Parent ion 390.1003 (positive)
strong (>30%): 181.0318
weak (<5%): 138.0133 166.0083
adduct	[M+H]+
candidate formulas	C19H19NO6S (-0.7 ppm), C11H14F2N9O3P (+1.3 ppm), C13H24ClNO8S (+4.9 ppm); 77 CHNOPSFCl formulas within 5 ppm
formula	C19H19NO6S
precursor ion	C19H20NO6S+
fragments	181.0318 C9H9O2S+
class	Benzenoids > Benzene and substituted derivatives > Anilides
groups	ester, amide, methoxy, thioether, benzene ring
smiles	COC(=O)c1ccc(C(=O)OC)c(NC(=O)c2ccc(SC)cc2OC)c1
instrument	Orbitrap ID-X
collision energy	merged NCE 15/20/60
